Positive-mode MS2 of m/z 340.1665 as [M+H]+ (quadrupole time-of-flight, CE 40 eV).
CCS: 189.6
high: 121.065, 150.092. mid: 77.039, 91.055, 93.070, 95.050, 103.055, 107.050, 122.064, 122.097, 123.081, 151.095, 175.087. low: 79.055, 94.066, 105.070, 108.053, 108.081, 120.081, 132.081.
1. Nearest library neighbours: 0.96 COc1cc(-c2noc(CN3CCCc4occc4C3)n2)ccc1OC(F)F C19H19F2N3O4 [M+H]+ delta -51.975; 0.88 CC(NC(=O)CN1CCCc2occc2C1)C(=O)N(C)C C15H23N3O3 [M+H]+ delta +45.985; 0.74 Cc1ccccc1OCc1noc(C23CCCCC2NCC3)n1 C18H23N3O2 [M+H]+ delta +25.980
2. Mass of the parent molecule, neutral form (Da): 339.1583
3. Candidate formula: C19H21N3O3
4. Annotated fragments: 150.092 C9H12NO+, 122.097 C8H12N+, 121.065 C8H9O+, 107.050 C7H7O+, 93.070 C7H9+
5. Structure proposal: COc1cc(-c2noc(CN3CCCc4occc4C3)n2)ccc1C
